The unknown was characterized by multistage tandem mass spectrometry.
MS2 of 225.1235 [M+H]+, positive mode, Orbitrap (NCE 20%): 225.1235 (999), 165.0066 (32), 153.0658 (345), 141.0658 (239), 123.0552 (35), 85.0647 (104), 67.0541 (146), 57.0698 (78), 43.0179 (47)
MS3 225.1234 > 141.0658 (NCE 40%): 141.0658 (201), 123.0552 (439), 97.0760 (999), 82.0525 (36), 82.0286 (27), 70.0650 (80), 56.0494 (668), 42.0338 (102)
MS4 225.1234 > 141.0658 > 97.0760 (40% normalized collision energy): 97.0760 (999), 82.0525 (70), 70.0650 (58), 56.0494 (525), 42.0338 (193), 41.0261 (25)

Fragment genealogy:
C11H17N2O3+ -(C5H8O)-> C6H9N2O2+ -(CO2)-> C5H9N2+
Question: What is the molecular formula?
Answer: C11H16N2O3
Question: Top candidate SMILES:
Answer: C(=O)(O)c1c(C)nn(C2CCOCC2)c1C
